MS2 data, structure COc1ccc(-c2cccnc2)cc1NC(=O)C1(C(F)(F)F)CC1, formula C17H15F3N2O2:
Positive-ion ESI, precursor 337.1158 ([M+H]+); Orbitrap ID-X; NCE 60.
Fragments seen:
intense (> 30 %): [213.0657 [C12H9N2O2+]]
moderate (5–30 %): [158.0597 [C10H8NO+],185.0707 [C11H9N2O+],186.0785 [C11H10N2O+],199.0864 [C12H11N2O+],272.0755 [C15H10F2N2O+]]
faint (≤ 5 %): [154.0649 [C11H8N+],155.0726 [C11H9N+],157.0756 [C10H9N2+],158.0835 [C10H10N2+],171.0913 [C11H11N2+],186.0362,196.0755,212.0580 [C12H8N2O2+],225.1023 [C14H13N2O+],227.0814 [C13H11N2O2+],236.0943 [C15H12N2O+],253.0971 [C15H13N2O2+],305.0897 [C16H12F3N2O+]]
